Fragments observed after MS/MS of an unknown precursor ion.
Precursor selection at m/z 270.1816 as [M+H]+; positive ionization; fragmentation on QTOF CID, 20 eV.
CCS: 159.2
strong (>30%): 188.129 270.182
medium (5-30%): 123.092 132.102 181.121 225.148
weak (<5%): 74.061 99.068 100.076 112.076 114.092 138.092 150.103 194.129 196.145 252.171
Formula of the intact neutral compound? C13H23N3O3. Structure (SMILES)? COCC(O)CN1CCOC(C)(c2cnn(C)c2)C1.
